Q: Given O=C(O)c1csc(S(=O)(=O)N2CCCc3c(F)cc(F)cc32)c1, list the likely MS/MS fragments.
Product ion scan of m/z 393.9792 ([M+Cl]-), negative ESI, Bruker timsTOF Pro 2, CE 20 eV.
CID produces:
80.981 4 <C4HS->; 168.063 23 <C9H8F2N->; 232.024 100 <C9H8F2NO2S->; 250.052 3; 358.002 77 <C14H10F2NO4S2->
